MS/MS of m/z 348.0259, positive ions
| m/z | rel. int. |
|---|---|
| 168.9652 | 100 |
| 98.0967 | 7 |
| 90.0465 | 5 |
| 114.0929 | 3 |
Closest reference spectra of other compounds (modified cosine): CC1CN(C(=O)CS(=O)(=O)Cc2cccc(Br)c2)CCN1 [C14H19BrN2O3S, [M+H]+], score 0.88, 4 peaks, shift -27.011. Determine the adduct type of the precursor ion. [M+H]+. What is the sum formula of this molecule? C13H18BrNO3S. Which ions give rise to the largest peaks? 168.9652 C7H6Br+; 98.0967 C6H12N+; 90.0465 C7H6+. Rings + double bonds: 5. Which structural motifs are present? alcohol, sulfonamide, benzene ring, aryl bromide. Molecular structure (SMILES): O=S(=O)(Cc1ccc(Br)cc1)NC1CCCCC1O. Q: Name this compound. 1-(4-bromophenyl)-N-(2-hydroxycyclohexyl)methanesulfonamide. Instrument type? Bruker timsTOF Pro 2. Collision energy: 40 eV. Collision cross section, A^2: 178.4.
